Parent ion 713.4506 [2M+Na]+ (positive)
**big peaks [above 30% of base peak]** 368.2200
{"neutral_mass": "345.2304", "formula": "C21H31NO3", "precursor_ion": "C42H62N2NaO6+", "fragments": "368.2200 C21H31NNaO3+", "instrument": "Bruker timsTOF Pro 2", "collision_energy": "40 eV", "ccs": "259.3"}
